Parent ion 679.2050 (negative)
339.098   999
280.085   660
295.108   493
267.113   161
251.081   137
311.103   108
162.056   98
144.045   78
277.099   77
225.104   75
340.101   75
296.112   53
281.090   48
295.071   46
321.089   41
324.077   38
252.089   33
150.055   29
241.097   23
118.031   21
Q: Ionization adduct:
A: [2M-H]-
Q: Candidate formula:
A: C18H16N2O5
Q: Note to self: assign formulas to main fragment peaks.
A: 339.098 C18H15N2O5-, 311.103 C17H15N2O4-, 295.108 C17H15N2O3-, 277.099 C17H13N2O2-, 267.113 C16H15N2O2-, 251.081 C15H11N2O2-, 162.056 C9H8NO2-, 144.045 C9H6NO-
Q: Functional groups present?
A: carboxylic acid; amide; lactam; benzene ring
Q: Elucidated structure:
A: CC1Oc2c(cccc2C(=O)NCc2cccc(C(=O)O)c2)NC1=O
Q: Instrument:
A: Bruker timsTOF Pro 2
Q: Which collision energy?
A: 60 eV
Q: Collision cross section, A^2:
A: 240.7
